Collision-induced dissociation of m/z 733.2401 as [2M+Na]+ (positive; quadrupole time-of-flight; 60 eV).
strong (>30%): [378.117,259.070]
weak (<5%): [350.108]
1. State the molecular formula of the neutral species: C15H16F3N5O2
2. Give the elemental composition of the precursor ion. C30H32F6N10NaO4+
